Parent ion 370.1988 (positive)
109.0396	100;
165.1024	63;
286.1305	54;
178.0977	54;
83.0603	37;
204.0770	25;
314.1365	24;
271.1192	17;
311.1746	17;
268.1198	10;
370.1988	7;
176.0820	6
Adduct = [M+H]+
Candidate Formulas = C18H23N7O2 (+0.5 ppm), C16H36NO2PS2 (-2.7 ppm), C14H31N3O6S (-5.0 ppm); 26 CHNOPSFCl formulas within 5 ppm
Formula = C18H23N7O2
Precursor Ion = C18H24N7O2+
Smiles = COc1ccc(NC(=O)c2cnn(C(C)(C)C)c2C)cc1-n1nnnc1C
Instrument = Orbitrap ID-X
Collision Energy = NCE 20%
